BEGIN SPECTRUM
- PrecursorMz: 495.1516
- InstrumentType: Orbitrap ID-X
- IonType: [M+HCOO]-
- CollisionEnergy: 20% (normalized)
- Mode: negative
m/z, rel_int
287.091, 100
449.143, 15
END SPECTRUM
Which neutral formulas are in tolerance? C24H29ClFO3P (+1.6 ppm), C22H26O10 (+1.8 ppm), C17H33Cl2FN2O4S (+2.6 ppm); 130 CHNOPSFCl formulas within 5 ppm
Determine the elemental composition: C22H26O10
Exercise: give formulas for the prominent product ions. 449.143 C22H25O10-
Which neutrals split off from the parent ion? CH2O2 (formic acid from the adduct) to 449.143
What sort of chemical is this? Flavonoid glycosides
Translate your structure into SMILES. COc1cc(O)c(C(=O)CCc2ccc(O)cc2)c(OC2OC(CO)C(O)C(O)C2O)c1
Compound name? Asebotin
